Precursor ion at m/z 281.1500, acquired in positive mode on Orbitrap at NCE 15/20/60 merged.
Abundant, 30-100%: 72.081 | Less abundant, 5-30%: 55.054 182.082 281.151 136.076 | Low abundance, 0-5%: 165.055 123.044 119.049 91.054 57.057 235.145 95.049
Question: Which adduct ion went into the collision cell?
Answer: [M+H]+
Question: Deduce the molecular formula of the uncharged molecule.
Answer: C14H20N2O4
Question: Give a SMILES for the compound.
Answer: CC(C)C(N)C(=O)NC(Cc1ccc(O)cc1)C(=O)O
Question: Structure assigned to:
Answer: Val-Tyr
